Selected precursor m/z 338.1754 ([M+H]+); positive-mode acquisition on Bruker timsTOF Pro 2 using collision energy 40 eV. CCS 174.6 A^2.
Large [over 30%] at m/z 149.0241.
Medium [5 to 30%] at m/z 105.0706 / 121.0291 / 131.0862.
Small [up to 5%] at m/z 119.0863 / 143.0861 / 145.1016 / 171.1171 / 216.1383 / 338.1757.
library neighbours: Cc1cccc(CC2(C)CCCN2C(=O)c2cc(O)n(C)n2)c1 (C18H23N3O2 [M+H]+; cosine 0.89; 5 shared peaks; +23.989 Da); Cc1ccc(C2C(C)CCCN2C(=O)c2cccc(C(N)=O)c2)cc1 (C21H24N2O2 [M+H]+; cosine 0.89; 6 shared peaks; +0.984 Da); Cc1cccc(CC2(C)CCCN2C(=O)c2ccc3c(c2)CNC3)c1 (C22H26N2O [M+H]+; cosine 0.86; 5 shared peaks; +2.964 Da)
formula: C21H23NO3
precursor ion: C21H24NO3+
groups: amide, benzene ring, piperidine
smiles: Cc1ccc(CC2CCCN(C(=O)c3ccc4c(c3)OCO4)C2)cc1
name: 1-(1,3-dioxaindane-5-carbonyl)-3-[(4-methylphenyl)methyl]piperidine
